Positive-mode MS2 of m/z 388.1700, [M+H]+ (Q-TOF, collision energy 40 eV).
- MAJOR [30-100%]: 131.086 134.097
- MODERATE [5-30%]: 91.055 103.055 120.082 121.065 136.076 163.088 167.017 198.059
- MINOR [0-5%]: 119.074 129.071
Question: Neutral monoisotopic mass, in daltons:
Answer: 387.1617
Question: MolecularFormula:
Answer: C20H25N3O3S
Question: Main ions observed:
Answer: 198.059 C9H12NO2S+; 134.097 C9H12N+; 131.086 C10H11+
Question: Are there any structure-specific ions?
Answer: 91.055 = benzyl/tropylium
Question: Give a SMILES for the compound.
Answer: CNS(=O)(=O)c1ccc(C(C)NC(=O)NC2(C)Cc3ccccc3C2)cc1
Question: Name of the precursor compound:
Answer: 3-(2-methyl-2,3-dihydro-1H-inden-2-yl)-1-{1-[4-(methylsulfamoyl)phenyl]ethyl}urea
